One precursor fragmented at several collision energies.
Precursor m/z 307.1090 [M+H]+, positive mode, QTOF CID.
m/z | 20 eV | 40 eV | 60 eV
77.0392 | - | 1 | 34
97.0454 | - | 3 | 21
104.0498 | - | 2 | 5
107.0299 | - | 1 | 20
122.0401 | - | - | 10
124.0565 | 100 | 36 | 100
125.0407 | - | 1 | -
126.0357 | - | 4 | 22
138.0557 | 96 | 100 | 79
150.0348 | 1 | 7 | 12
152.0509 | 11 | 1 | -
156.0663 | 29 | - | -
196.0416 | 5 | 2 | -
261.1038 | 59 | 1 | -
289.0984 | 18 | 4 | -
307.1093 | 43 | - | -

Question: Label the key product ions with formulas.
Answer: 289.0984 C15H14FN2O3+; 261.1038 C14H14FN2O2+; 152.0509 C8H7FNO+; 150.0348 C8H5FNO+; 124.0565 C7H7FN+; 122.0401 C7H5FN+; 107.0299 C7H4F+; 97.0454 C6H6F+
Question: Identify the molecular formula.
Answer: C15H15FN2O4
Question: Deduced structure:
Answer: CC(C)c1cc(C(=O)Nc2ccc(CC(=O)O)c(F)c2)no1
